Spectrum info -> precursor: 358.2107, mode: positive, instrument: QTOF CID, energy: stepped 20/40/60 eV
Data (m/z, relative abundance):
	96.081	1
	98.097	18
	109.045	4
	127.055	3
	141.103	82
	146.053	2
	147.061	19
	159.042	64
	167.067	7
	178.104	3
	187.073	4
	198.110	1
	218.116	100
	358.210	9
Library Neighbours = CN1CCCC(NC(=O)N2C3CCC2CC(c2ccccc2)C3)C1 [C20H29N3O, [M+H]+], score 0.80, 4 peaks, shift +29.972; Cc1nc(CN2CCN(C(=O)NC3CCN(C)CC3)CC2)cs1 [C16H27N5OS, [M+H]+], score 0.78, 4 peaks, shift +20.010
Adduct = [M+H]+
Formula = C18H26F3N3O
Fragments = 218.116 C11H15F3N+, 159.042 C8H6F3+, 141.103 C7H13N2O+
Groups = secondary amine; urea; benzene ring; piperidine; trifluoromethyl
Smiles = c1ccc(CC(C)N(C)C(=O)NCC2CCNCC2)c(C(F)(F)F)c1
